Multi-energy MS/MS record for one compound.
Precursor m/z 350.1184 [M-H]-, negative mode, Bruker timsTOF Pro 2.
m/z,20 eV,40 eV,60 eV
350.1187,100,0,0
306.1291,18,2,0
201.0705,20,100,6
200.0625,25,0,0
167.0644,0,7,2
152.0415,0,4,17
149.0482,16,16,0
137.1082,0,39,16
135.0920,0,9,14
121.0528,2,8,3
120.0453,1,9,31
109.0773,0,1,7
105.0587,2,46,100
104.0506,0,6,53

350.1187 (C16H20N3O4S-) dominates at low energy and 105.0587 (C7H7N-) at high energy.
{"fragments": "306.1291 C15H20N3O2S-; 201.0705 C8H13N2O2S-; 200.0625 C8H12N2O2S-; 149.0482 C8H7NO2-; 137.1082 C8H13N2-; 135.0920 C8H11N2-; 120.0453 C7H6NO-; 105.0587 C7H7N-", "formula": "C16H21N3O4S", "smiles": "c1cc(C(=O)O)ccc1N(C)S(=O)(=O)c1c(CC)nn(C)c1CC"}
